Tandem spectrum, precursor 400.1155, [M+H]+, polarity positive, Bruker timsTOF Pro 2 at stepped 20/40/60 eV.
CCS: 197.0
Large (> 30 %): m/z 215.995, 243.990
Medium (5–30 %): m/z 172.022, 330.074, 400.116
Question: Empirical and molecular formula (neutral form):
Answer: C20H21N3O2S2
Question: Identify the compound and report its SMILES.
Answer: CC(C)C(=O)N1CCN(C(=O)c2ccc(-c3nc4ccccc4s3)s2)CC1
